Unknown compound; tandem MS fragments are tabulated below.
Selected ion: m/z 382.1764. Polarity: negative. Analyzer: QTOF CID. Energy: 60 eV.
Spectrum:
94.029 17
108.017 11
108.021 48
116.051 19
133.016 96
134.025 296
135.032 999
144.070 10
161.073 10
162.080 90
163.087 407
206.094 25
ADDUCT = [M-H]-
NEUTRAL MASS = 383.1845
PRECURSOR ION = C21H24N3O4-
FRAGMENTS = 163.087 C9H11N2O-; 135.032 C7H5NO2-; 134.025 C7H4NO2-
FORMULA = C21H25N3O4
RDBE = 11
GROUPS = amide, benzene ring, pyrrolidine
SMILES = CCOc1ccc2c(c1)C(NC(=O)c1c[nH]c(C(=O)N3CCCC3)c1)CCO2
